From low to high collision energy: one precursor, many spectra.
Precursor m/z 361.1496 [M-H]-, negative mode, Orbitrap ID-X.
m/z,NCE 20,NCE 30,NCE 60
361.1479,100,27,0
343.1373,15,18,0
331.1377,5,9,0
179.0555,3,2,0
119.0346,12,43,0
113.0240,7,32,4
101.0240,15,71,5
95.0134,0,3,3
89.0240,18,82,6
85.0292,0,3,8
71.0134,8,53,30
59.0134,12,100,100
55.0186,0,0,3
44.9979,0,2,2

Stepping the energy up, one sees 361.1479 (C16H25O9-) lose its lead to 59.0134 (C2H3O2-).
fragments: 343.1373 C16H23O8-; 119.0346 C4H7O4-; 113.0240 C5H5O3-; 101.0240 C4H5O3-; 89.0240 C3H5O3-; 71.0134 C3H3O2-; 59.0134 C2H3O2-
formula: C16H26O9
smiles: CC1=C(COC2OC(CO)C(O)C(O)C2O)C(C(CO)C(=O)O)CC1
